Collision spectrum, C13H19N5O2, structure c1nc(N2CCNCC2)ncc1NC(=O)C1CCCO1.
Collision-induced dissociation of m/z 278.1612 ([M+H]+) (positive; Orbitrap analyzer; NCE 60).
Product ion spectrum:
strong (>30%): 137.082 163.061 207.124
medium (5-30%): 70.065 71.049 110.071 136.051 235.119
weak (<5%): 43.054 44.050 121.040 122.071 136.075 137.046 163.097 189.077
